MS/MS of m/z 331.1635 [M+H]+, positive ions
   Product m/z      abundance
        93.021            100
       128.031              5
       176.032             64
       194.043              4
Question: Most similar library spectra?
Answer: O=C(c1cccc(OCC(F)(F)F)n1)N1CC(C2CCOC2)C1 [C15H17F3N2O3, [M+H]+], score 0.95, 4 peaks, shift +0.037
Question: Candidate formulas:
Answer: C9H21F3N8S (+0.1 ppm), C12H27ClN2O6 (+1.4 ppm), C16H21F3N2O2 (+2.2 ppm), C18H22N2O4 (-5.3 ppm), C13H22N4O6 (+6.9 ppm); 44 CHNOPSFCl formulas within 10 ppm
Question: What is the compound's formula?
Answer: C16H21F3N2O2
Question: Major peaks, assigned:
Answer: 176.032 C7H5F3NO+, 93.021 C5H3NO+
Question: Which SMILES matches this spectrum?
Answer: CC1CCCC(C)N(C(=O)c2cccc(OCC(F)(F)F)n2)C1
Question: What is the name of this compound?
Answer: 2,6-dimethyl-1-[6-(2,2,2-trifluoroethoxy)pyridine-2-carbonyl]azepane
Question: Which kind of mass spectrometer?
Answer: Bruker timsTOF Pro 2
Question: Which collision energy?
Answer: 60 eV
Question: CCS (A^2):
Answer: 171.7
